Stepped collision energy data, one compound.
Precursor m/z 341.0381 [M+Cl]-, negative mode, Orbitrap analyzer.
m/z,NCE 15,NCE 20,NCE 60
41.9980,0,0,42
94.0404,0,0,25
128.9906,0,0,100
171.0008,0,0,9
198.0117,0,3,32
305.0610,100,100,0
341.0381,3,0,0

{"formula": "C14H12ClFN4O", "smiles": "c1c(F)cc(Cl)cc1C(=O)NC1CN(c2cnccn2)C1"}
